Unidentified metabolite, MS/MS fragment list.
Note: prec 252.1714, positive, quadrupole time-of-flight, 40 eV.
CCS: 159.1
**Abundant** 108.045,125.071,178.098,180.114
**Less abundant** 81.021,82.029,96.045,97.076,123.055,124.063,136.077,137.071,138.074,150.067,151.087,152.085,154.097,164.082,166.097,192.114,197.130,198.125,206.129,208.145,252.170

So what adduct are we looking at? [M+H]+. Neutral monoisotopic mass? 251.1634. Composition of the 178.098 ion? C9H12N3O+. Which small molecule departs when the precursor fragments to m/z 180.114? C4H8O. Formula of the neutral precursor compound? C13H21N3O2. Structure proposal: CCC1CN(c2nc(C)nc(OC)c2C)CCO1.
